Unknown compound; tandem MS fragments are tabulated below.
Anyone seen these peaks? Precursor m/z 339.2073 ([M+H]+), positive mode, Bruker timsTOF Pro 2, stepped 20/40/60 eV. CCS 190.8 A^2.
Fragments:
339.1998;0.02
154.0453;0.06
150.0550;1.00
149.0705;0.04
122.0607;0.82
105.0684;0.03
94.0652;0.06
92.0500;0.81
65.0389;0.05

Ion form [M+H]+; neutral M computed as 339.2073 - 1.0073 = 338.2000.
Taking C21H26N2O2 from the 29 candidates at 10 ppm (+1.8 ppm error, RDBE 10).
Annotated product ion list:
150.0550 C8H8NO2+, loss of C13H19N
149.0705 C8H9N2O+, loss of C13H18O
122.0607 C7H8NO+, loss of C14H19NO
94.0652 C6H8N+, loss of C15H19NO2
92.0500 C6H6N+, loss of C15H21NO2
65.0389 C5H5+, loss of C16H22N2O2
Fragmentation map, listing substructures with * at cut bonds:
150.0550 *C(=O)Cn1cccc(C)c1=O
122.0607 *Cn1cccc(C)c1=O
94.0652 *NCC1(*)CCCC1
65.0389 *C1(*)CCCC1
Identified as C(=O)(Cn1cccc(C)c1=O)NCC1(c2cccc(C)c2)CCCC1 (molecular formula C21H26N2O2).
